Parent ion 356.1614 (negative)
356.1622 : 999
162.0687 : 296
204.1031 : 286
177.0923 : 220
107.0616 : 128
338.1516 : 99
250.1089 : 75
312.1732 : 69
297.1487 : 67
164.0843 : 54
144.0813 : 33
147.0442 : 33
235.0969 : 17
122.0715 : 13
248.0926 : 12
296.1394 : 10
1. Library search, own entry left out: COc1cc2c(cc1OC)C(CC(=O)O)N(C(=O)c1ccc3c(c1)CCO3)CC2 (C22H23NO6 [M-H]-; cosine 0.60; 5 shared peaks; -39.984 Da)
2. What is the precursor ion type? [M-H]-
3. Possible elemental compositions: C19H23N3O4 (-0.5 ppm), C11H25ClFN7O3 (-1.3 ppm), C12H28FN5O2S2 (+5.1 ppm); 56 CHNOPSFCl formulas within 10 ppm
4. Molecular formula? C19H23N3O4
5. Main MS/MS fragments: 338.1516 C19H20N3O3-, 312.1732 C18H22N3O2-, 250.1089 C13H16NO4-, 204.1031 C12H14NO2-, 177.0923 C11H13O2-, 164.0843 C8H10N3O-, 162.0687 C8H8N3O-, 107.0616 C6H7N2-
6. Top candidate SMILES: COc1cc2c(cc1OC)C(CC(=O)O)N(Cc1nccnc1C)CC2
7. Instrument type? Bruker timsTOF Pro 2
8. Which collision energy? 20 eV
9. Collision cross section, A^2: 192.7
